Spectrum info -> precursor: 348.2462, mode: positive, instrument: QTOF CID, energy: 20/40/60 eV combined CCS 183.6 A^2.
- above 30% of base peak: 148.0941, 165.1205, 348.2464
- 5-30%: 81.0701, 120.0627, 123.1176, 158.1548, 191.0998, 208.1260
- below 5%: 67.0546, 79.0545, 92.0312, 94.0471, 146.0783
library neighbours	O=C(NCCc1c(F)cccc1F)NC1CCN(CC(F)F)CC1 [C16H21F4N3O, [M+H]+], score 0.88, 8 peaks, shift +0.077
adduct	[M+H]+
neutral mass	347.2384
formula	C17H31F2N3O2
fragments	191.0998 C8H13F2N2O+; 165.1205 C7H15F2N2+; 158.1548 C9H20NO+; 148.0941 C7H12F2N+; 120.0627 C5H8F2N+
rdbe	3
smiles	CC(CO)(NC(=O)NC1CCN(CC(F)F)CC1)C1CCCCC1
